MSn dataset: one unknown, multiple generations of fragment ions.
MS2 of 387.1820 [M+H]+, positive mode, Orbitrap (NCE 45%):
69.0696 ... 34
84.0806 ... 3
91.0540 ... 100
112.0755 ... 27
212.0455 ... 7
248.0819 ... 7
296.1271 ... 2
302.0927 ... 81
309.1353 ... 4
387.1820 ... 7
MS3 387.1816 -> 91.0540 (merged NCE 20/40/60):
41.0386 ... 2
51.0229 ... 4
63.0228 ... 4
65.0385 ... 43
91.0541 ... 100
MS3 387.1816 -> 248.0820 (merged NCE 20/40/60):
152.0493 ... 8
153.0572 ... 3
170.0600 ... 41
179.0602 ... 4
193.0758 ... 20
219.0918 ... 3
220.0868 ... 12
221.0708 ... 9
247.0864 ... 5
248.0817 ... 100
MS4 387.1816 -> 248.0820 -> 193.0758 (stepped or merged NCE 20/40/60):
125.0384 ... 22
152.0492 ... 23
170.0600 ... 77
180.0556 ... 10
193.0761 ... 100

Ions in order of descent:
C23H23N4O2+ -(C16H16N4O2)-> C7H7+
formula: C23H22N4O2
smiles: O=C(c1ccc2c(c1)n(Cc1ccccc1)c(=O)c1ccnn12)N1CCCCC1
name: 5-BENZYL-7-(PIPERIDINE-1-CARBONYL)-4H,5H-PYRAZOLO[1,5-A]QUINOXALIN-4-ONE
